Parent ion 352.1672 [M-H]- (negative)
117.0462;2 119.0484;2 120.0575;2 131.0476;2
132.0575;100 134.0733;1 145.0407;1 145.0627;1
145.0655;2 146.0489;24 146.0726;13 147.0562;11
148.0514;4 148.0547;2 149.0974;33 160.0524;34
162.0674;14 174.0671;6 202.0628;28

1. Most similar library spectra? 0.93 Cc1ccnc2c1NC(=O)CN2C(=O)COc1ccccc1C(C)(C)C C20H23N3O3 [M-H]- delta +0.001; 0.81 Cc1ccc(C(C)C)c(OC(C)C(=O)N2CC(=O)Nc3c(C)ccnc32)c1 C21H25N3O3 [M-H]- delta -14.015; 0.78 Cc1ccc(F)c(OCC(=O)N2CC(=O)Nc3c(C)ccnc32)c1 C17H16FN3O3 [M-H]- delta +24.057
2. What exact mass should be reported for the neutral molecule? 353.1739
3. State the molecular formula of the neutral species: C20H23N3O3
4. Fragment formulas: 160.0524 C8H6N3O-; 149.0974 C10H13O-; 132.0575 C7H6N3-
5. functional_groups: amide, lactam, benzene ring, pyridine
6. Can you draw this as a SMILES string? CCC(C)c1ccccc1OCC(=O)N1CC(=O)Nc2c(C)ccnc21
7. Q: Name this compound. 4-{2-[2-(butan-2-yl)phenoxy]acetyl}-8-methyl-1H,2H,3H,4H-pyrido[2,3-b]pyrazin-2-one
8. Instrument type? Bruker timsTOF Pro 2
9. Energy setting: 60 eV
10. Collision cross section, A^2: 189.7
